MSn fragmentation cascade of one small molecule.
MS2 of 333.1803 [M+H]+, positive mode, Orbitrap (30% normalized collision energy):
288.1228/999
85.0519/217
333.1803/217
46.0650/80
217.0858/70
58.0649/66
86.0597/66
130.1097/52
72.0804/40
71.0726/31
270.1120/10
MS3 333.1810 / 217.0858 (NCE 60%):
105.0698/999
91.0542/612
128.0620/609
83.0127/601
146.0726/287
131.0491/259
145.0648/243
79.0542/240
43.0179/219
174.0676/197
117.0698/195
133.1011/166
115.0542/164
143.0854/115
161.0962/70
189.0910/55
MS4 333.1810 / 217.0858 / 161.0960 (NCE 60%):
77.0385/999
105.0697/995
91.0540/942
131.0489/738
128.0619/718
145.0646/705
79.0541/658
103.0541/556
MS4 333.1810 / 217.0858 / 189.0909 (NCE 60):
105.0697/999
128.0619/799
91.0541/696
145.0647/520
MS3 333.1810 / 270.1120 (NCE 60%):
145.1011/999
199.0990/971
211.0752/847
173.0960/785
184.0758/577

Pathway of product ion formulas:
C18H25N2O4+, minus C5H12N2O gives C13H13O3+, minus C2O2 gives C11H13O+
C18H25N2O4+, minus C5H12N2O gives C13H13O3+, minus CO gives C12H13O2+
C18H25N2O4+, minus C2H9NO gives C16H16NO3+
Q: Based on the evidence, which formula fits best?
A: C18H24N2O4
Q: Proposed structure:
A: Cc1c(C)c2ccc(OCC(=O)NCCN(C)C)c(C)c2oc1=O
